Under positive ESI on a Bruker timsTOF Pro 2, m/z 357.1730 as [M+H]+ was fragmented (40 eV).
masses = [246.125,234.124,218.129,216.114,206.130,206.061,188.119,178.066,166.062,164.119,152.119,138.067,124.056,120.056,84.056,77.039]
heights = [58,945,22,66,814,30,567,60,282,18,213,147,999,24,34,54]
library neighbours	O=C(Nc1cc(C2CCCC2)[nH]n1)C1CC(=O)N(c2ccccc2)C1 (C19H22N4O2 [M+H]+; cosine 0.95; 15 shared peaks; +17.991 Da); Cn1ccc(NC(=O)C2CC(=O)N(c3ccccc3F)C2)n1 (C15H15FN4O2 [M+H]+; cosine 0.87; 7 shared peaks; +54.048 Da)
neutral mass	356.1649
formula	C19H21FN4O2
fragments	246.125 C13H16N3O2+; 234.124 C12H16N3O2+; 166.062 C7H8N3O2+; 124.056 C7H7FN+; 77.039 C6H5+
rdbe	11
groups	amide, lactam, benzene ring, pyrazole, aryl fluoride
smiles	O=C(Nc1cc(C2CCCC2)[nH]n1)C1CC(=O)N(c2ccccc2F)C1
name	N-(5-cyclopentyl-1H-pyrazol-3-yl)-1-(2-fluorophenyl)-5-oxopyrrolidine-3-carboxamide
